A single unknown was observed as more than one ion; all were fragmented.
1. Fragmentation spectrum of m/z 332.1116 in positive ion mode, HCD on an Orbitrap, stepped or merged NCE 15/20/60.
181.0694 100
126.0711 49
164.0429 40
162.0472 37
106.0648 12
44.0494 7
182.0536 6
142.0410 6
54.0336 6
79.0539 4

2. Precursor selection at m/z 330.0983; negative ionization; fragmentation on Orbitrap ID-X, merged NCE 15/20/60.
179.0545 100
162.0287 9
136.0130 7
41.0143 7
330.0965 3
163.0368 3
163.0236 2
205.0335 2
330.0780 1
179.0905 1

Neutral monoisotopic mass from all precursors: 331.1043 from 332.1116 as [M+H]+; 331.1056 from 330.0983 as [M-H]-.
1. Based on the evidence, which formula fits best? C13H13F4N5O
2. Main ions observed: from the [M+H]+ precursor, 181.0694 C5H8F3N4+, 164.0429 C5H5F3N3+, 126.0711 C7H9FN+, 106.0648 C7H8N+, 44.0494 C2H6N+
3. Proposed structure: Cc1cccc(NC(=O)NC(C)c2nc(C(F)(F)F)n[nH]2)c1F
